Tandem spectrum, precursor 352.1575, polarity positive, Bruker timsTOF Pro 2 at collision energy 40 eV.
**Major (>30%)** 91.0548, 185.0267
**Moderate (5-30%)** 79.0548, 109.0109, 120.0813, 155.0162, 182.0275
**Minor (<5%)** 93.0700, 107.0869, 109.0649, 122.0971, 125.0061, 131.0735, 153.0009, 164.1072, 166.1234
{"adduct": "[M+H]+", "neutral_mass": "351.1504", "precursor_ion": "C18H26NO4S+", "fragments": "185.0267 C8H9O3S+, 155.0162 C7H7O2S+, 91.0548 C7H7+", "diagnostic_ions": "91.0548 = benzyl/tropylium", "formula": "C18H25NO4S", "rdbe": "7", "groups": "methoxy, sulfonamide, benzene ring", "smiles": "COCc1ccccc1S(=O)(=O)N1CC2(CCOCC2)C1C1CC1"}
